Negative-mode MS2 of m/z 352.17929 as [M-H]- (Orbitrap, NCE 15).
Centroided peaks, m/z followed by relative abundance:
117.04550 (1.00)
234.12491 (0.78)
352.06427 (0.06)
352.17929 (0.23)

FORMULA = C19H23N5O2
GROUPS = amide, alcohol, pyridine, pyrazole
SMILES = n1(CCC(=O)NC2CC(Cn3cccn3)CC2O)ccc2cccnc21
